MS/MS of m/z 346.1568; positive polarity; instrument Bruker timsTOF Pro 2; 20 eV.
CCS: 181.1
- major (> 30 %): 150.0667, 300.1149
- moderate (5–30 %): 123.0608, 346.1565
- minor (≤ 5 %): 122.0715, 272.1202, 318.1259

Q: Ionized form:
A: [M+H]+
Q: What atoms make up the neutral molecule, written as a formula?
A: C18H20FN3O3
Q: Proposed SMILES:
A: CCOC(=O)c1[nH]nc(NC(=O)C(C)c2cccc(F)c2)c1C1CC1
